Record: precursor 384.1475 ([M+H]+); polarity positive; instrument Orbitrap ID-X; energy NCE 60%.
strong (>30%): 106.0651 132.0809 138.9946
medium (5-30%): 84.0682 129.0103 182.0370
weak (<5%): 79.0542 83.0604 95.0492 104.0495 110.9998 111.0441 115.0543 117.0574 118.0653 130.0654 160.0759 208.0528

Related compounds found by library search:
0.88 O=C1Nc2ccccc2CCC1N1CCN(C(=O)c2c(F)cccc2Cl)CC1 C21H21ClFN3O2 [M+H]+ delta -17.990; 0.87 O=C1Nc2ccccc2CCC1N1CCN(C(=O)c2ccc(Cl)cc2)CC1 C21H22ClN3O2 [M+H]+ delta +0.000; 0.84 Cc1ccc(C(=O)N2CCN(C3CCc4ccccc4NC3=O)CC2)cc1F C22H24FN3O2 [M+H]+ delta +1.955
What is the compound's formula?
C21H22ClN3O2
Which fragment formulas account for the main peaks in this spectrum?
182.0370 C9H9ClNO+, 138.9946 C7H4ClO+, 132.0809 C9H10N+, 106.0651 C7H8N+, 84.0682 C4H8N2+
Proposed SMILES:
O=C1Nc2ccccc2CCC1N1CCN(C(=O)c2cccc(Cl)c2)CC1
